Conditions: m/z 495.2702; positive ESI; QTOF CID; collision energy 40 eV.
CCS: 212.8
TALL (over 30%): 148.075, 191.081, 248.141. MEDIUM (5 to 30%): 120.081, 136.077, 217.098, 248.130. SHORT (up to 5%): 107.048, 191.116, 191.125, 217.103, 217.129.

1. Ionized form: [2M+H]+
2. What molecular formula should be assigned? C13H17N3O2
3. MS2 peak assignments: 248.141 C13H18N3O2+; 217.098 C12H13N2O2+; 191.081 C10H11N2O2+; 148.075 C9H10NO+; 136.077 C8H10NO+
4. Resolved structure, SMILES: c1cc(CNC(=O)NCC=C)ccc1C(=O)NC
